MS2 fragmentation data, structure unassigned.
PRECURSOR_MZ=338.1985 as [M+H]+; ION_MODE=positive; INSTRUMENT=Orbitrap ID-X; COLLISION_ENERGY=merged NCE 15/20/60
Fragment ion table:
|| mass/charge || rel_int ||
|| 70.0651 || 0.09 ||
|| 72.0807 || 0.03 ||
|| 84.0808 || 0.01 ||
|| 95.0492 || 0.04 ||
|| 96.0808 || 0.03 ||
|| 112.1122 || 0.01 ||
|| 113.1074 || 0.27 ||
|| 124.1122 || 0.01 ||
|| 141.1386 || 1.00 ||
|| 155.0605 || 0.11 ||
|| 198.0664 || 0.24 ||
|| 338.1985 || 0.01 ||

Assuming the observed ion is [M+H]+, M is 338.1985 - 1.0073 = 337.1912 Da.
Even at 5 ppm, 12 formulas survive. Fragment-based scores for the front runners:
C16H24FN5O2 -0.5 ppm, 81%
C11H25ClFN9 +2.0 ppm, 92%
C17H28N3O2P -2.0 ppm, 81%
C19H23N5O +2.9 ppm, 100%
Taking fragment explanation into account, C19H23N5O ranks highest (+2.9 ppm; RDBE 11).
Fragment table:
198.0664 C11H8N3O+, loss of C8H16N2
155.0605 C10H7N2+, loss of C9H17N3O
141.1386 C8H17N2+, loss of C11H7N3O
113.1074 C6H13N2+, loss of C13H11N3O
70.0651 C4H8N+, loss of C15H16N4O; pyrrolinium (proline/pyrrolidine immonium)
Product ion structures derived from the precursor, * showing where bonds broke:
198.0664 *C(=O)Nc1ccc(-c2ccccc2)nn1
155.0605 *c1ccc(-c2ccccc2)nn1
141.1386 *N1CCC(N2CCCC2)C1
70.0651 *N1CCCC1
Spectrum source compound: O=C(Nc1ccc(-c2ccccc2)nn1)N1CCC(N2CCCC2)C1, C19H23N5O.
